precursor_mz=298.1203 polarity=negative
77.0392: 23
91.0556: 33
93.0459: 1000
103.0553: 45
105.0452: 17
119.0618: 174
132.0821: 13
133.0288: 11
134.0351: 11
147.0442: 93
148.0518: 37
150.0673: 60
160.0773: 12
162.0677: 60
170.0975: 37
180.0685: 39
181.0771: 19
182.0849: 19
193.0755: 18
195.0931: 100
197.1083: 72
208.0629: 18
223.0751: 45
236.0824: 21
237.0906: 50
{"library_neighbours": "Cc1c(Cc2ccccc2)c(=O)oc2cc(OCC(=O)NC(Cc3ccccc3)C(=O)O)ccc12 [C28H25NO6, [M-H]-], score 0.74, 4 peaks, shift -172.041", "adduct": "[M-H]-", "formula": "C16H17N3O3", "fragments": "162.0677 C8H8N3O-; 150.0673 C7H8N3O-; 148.0518 C7H6N3O-; 147.0442 C9H7O2-; 103.0553 C8H7-; 93.0459 C5H5N2-; 91.0556 C7H7-", "smiles": "Cc1ncncc1C(=O)N(C)C(Cc1ccccc1)C(=O)O", "name": "2-[N-methyl-1-(4-methylpyrimidin-5-yl)formamido]-3-phenylpropanoic acid", "instrument": "Bruker timsTOF Pro 2", "collision_energy": "40 eV", "ccs": "167.4"}
